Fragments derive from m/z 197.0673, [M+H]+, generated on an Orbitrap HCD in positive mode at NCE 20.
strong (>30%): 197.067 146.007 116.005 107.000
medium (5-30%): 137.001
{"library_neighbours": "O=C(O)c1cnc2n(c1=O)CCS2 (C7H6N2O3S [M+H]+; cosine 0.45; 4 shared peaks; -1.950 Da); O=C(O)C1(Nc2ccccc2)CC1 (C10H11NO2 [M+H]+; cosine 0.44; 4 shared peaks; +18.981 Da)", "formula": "C7H8N4O3", "class": "Organoheterocyclic compounds > Imidazopyrimidines > Purines and purine derivatives", "smiles": "Cn1c(=O)c2[nH]c(=O)[nH]c2n(C)c1=O", "name": "1,3-Dimethyluric acid"}
